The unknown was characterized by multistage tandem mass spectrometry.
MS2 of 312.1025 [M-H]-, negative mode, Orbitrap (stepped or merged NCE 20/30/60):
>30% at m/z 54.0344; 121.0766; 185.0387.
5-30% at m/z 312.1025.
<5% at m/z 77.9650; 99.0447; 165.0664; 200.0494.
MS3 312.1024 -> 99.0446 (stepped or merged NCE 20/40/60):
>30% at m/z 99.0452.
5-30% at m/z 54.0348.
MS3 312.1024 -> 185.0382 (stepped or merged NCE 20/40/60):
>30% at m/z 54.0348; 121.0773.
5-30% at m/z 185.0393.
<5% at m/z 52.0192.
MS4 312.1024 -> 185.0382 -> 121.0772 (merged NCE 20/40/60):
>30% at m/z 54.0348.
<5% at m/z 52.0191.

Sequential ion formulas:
C13H18N3O4S- -(C8H11N3O2S)-> C5H7O2-
C13H18N3O4S- -(C6H9NO2)-> C7H9N2O2S- -(O2S)-> C7H9N2-
Q: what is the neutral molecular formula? C13H19N3O4S
SMILES: Cn1nc(C2CC2)cc1S(=O)(=O)N1CCCC1(C)C(=O)O
